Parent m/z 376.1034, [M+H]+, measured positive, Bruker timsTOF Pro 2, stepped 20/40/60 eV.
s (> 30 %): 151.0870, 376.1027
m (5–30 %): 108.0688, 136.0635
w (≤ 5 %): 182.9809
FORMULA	C18H22BrN3O
SMILES	C(C)(C)c1cc(C(=O)N2CCCc3c(Br)cccc3C2)nn1C
NAME	6-bromo-2-[1-methyl-5-(propan-2-yl)-1H-pyrazole-3-carbonyl]-2,3,4,5-tetrahydro-1H-2-benzazepine
